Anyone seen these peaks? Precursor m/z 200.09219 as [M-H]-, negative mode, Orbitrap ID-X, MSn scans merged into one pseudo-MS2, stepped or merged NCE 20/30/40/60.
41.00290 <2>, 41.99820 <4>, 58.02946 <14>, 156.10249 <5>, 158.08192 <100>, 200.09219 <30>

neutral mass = 201.1001
candidate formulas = C9H15NO4 (-3.2 ppm), C10H16FNS (+3.6 ppm)
formula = C9H15NO4
rdbe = 3
smiles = CC(=O)NC(C(=O)O)C1CCOCC1
